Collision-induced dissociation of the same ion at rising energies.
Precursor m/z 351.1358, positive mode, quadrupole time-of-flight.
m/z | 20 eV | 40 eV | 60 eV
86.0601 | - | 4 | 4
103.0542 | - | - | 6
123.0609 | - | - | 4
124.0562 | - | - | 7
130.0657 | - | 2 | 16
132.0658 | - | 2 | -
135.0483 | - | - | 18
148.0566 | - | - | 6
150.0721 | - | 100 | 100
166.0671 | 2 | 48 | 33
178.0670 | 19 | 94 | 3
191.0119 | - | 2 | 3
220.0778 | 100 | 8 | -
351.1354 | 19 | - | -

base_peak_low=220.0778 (C12H11FNO2+); base_peak_high=150.0721 (C9H9FN+)
ADDUCT: [M+H]+
FORMULA: C17H19FN2O5
SMILES: O=C(O)C1CN(C(=O)CCN2C(=O)CCc3cc(F)ccc32)CCO1
NAME: 4-[3-(6-fluoro-2-oxo-1,2,3,4-tetrahydroquinolin-1-yl)propanoyl]morpholine-2-carboxylic acid
